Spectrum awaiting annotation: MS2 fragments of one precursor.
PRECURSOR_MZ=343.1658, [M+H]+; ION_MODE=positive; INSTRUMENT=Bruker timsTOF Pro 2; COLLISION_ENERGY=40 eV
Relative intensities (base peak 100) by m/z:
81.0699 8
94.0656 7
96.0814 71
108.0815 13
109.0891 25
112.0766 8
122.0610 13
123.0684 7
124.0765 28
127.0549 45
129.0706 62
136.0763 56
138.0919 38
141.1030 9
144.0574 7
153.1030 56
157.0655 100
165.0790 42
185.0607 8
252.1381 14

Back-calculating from [M+H]+, 343.1658 - 1.0073 yields a neutral mass of 342.1585 Da.
The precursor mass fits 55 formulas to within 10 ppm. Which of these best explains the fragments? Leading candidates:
C12H22N8O2S -0.3 ppm, 99%
C19H22N2O4 +1.7 ppm, 100%
C13H23N6O3P +4.7 ppm, 99%
C17H19FN6O -5.6 ppm, 92%
C12H19FN8O3 +6.2 ppm, 99%
Fragment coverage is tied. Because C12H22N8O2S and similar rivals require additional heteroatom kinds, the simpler C19H22N2O4 is chosen (+1.7 ppm; RDBE 10).
Major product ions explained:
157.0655 C11H9O+, loss of C8H14N2O3
153.1030 C8H13N2O+, loss of C11H10O3
136.0763 C8H10NO+, loss of C11H13NO3
129.0706 C10H9+, loss of C9H14N2O4
96.0814 C6H10N+, loss of C13H13NO4
Here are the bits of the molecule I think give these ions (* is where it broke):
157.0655 *COc1ccc2ccccc2c1
129.0706 *c1ccc2ccccc2c1
The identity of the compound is NC(=O)CC1(O)CCCN(C(=O)COc2ccc3ccccc3c2)C1, formula C19H22N2O4.
